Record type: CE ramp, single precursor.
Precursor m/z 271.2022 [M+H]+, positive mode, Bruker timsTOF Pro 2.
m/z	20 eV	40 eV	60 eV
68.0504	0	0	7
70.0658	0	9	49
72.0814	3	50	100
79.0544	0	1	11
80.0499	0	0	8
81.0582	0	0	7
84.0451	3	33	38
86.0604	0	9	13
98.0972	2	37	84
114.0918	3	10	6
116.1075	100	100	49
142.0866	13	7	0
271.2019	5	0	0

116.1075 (C6H14NO+) is most intense at low collision energy but is overtaken by 72.0814 (C4H10N+) at high collision energy.
1. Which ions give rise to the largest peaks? 142.0866 C7H12NO2+, 116.1075 C6H14NO+, 114.0918 C6H12NO+, 98.0972 C6H12N+, 86.0604 C4H8NO+, 84.0451 C4H6NO+, 79.0544 C6H7+, 72.0814 C4H10N+
2. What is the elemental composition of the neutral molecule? C14H26N2O3
3. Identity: 2-methyl-N-[(1s,3s)-3-(propan-2-yloxy)cyclobutyl]-1,4-oxazepane-4-carboxamide
4. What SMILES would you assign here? CC(C)OC1CC(NC(=O)N2CCCOC(C)C2)C1
